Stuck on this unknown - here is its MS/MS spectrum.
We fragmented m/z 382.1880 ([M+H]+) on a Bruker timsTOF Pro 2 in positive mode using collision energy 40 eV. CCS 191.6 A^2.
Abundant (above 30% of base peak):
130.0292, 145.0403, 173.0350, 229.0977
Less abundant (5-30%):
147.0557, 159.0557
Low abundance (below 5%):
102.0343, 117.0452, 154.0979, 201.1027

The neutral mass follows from [M+H]+ as 382.1880 - 1.0073 = 381.1807 Da.
For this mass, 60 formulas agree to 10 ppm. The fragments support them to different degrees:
C17H24FN5O4 -1.3 ppm, 100%
C20H23N5O3 +1.7 ppm, 100%
C18H28N3O4P -2.7 ppm, 100%
C15H24ClN9O +3.9 ppm, 100%
Parsimony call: C20H23N5O3 (+1.7 ppm, RDBE 12) beats C17H24FN5O4, which covers the fragments equally but needs more heteroatom kinds.
Assign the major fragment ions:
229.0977 C13H13N2O2+, loss of C7H11N3O
201.1027 C12H13N2O+, loss of C8H11N3O2
173.0350 C9H5N2O2+, loss of C11H19N3O
159.0557 C9H7N2O+, loss of C11H17N3O2
154.0979 C7H12N3O+, loss of C13H12N2O2
147.0557 C8H7N2O+, loss of C12H17N3O2
145.0403 C8H5N2O+, loss of C12H19N3O2
130.0292 C8H4NO+, loss of C12H20N4O2
Cleaved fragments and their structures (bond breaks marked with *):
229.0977 *C(=O)c1nn(CC(C)C)c(=O)c2ccccc12
201.1027 *c1nn(CC(C)C)c(=O)c2ccccc12
173.0350 *C(=O)c1nn(*)c(=O)c2ccccc12
159.0557 *Cn1nc(*)c2ccccc2c1=O
Taken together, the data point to Cc1noc(C2CCN(C(=O)c3nn(CC(C)C)c(=O)c4ccccc34)C2)n1 (C20H23N5O3).
